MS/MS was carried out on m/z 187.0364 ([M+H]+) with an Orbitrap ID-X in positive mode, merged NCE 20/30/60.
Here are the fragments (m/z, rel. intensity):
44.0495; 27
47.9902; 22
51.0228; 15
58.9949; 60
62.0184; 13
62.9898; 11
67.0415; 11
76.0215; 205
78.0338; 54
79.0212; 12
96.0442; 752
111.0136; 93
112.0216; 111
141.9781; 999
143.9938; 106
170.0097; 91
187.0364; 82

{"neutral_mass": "186.0285", "precursor_ion": "C7H11N2S2+", "formula": "C7H10N2S2", "groups": "primary amine, pyridine", "smiles": "C(CN)SSc1ccccn1"}
